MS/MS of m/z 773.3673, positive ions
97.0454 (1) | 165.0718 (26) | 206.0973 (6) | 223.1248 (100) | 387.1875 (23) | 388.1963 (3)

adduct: [2M+H]+
formula: C22H24F2N2O2
groups: amide; secondary amine; benzene ring; piperidine; aryl fluoride
smiles: O=C(c1ccccc1F)N1CCC(NC2CCCOc3cc(F)ccc32)CC1
instrument: Bruker timsTOF Pro 2
collision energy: 40 eV
ccs: 279.2
